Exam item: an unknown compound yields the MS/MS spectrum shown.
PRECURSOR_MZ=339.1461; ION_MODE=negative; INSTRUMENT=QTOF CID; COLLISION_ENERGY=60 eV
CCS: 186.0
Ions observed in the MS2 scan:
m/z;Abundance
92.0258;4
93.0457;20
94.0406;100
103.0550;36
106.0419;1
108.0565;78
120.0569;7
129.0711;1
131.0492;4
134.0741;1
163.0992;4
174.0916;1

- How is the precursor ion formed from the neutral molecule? [M-H]-
- Formula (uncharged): C18H20N4O3
- Translate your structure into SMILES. O=C(O)c1ccccc1CCC(=O)N1CCN(c2ncccn2)CC1
- What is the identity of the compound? 2-{3-oxo-3-[4-(pyrimidin-2-yl)piperazin-1-yl]propyl}benzoic acid
